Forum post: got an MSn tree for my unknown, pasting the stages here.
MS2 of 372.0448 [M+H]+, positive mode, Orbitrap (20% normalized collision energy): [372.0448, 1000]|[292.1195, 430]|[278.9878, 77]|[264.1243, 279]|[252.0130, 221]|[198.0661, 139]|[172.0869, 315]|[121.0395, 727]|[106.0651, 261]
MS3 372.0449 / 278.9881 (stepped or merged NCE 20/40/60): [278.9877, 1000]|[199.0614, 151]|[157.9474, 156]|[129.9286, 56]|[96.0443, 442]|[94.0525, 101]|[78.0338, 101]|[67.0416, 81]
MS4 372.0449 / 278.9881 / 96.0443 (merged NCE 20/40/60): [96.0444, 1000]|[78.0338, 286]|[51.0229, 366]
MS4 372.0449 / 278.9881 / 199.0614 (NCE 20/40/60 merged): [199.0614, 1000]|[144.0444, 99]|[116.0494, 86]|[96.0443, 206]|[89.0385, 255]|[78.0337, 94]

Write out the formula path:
C16H15BrN5O+, minus C6H7N gives C10H8BrN4O+, minus BrH gives C10H7N4O+
FORMULA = C16H14BrN5O
SMILES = Brc1c(NCCc2ccccn2)cnn(-c2ccccn2)c1=O
